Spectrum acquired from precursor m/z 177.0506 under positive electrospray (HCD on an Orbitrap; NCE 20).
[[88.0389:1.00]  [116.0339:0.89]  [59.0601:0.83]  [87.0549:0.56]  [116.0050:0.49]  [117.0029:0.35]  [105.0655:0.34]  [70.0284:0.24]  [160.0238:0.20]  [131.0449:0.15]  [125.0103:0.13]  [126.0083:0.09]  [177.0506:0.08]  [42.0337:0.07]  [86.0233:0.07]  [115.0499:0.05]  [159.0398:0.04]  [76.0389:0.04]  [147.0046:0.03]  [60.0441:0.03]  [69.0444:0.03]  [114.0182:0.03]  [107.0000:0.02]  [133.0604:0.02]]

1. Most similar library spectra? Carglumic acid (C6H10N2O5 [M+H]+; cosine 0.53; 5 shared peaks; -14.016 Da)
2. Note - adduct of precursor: [M+H]+
3. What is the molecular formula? C5H8N2O5
4. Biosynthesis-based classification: Amino acids and Peptides; Small peptides
5. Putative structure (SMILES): NC(CNC(=O)C(=O)O)C(=O)O
6. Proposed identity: Dencichin
7. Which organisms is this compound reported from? Lathyrus sativus, Lathyrus latifolius
